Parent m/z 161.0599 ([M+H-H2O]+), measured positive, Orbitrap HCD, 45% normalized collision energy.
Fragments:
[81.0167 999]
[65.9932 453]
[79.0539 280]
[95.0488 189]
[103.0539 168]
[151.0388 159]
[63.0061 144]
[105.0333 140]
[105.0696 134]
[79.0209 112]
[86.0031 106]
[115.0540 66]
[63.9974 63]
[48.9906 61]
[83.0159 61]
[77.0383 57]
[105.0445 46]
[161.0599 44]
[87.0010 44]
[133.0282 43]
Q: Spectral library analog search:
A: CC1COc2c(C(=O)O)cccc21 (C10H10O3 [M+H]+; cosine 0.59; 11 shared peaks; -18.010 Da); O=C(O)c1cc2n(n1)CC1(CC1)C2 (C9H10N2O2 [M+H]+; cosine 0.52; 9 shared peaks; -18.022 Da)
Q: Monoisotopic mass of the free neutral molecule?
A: 178.0630
Q: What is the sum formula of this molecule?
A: C10H10O3
Q: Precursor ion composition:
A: C10H9O2+
Q: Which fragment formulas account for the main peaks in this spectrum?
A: 105.0696 C8H9+, 105.0333 C7H5O+, 103.0539 C8H7+, 95.0488 C6H7O+, 79.0539 C6H7+
Q: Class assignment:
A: Organoheterocyclic compounds > Coumarans
Q: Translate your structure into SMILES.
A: CC1Cc2cccc(C(=O)O)c2O1
